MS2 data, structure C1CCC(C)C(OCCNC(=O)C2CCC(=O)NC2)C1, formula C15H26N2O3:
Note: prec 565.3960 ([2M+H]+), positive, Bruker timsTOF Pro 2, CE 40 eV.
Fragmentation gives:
S, 30-100%: 187.109 [C8H15N2O3+] | M, 5-30%: 97.100 [C7H13+]; 140.070 [C7H10NO2+]; 158.083 [C7H12NO3+]; 187.103; 247.144 [C14H19N2O2+]; 283.202 [C15H27N2O3+]
CCS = 247.9
